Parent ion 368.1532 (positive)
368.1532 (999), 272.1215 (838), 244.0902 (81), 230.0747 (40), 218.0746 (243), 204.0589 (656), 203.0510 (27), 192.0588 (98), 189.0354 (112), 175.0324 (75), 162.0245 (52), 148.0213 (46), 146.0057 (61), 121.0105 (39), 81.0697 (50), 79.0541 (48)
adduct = [M+H]+
formula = C19H21N5OS
smiles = c1cnc(OCC2CCN(c3ncnc4sc5c(c34)CCC5)CC2)cn1
instrument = Orbitrap ID-X, MSn scans merged into one pseudo-MS2
collision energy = stepped or merged NCE 20/40/45/60
